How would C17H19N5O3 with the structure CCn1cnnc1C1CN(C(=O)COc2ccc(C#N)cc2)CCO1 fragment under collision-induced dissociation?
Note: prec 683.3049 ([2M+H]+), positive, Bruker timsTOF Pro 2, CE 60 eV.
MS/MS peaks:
99.0682:39 126.0656:249 147.0663:40 223.1222:56 245.0911:245 281.0462:41 342.1554:999
Ion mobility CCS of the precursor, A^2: 239.6
